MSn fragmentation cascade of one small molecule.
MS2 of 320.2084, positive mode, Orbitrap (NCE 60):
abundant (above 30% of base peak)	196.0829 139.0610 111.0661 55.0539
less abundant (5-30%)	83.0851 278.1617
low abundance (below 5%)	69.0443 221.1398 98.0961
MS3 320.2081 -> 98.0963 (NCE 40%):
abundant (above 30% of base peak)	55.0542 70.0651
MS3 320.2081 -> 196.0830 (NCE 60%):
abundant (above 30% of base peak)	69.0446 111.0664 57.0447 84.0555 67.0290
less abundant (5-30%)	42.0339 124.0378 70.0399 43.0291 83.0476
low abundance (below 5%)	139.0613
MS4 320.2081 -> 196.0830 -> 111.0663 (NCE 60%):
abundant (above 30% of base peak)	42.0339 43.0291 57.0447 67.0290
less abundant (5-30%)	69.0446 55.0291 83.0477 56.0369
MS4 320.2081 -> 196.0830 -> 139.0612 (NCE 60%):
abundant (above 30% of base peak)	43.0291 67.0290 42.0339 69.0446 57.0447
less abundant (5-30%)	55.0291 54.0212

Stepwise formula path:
C16H26N5O2+ -(C10H14N4O2)-> C6H12N+
C16H26N5O2+ -(C9H16)-> C7H10N5O2+ -(C2H3NO)-> C5H7N4O+
Question: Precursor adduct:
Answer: [M+H]+
Question: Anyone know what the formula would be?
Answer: C16H25N5O2
Question: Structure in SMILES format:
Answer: CC(C)n1c(NC2CCCCC2)nc2c1c(=O)n(C)c(=O)n2C
